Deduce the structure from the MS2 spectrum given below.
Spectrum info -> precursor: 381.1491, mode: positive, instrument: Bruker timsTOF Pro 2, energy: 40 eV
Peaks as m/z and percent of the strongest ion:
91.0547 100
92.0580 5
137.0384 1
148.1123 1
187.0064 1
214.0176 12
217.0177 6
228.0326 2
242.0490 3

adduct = [M+H]+
formula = C18H24N2O5S
smiles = COC(=O)c1c(C)oc(C)c1S(=O)(=O)N(CCCN)Cc1ccccc1
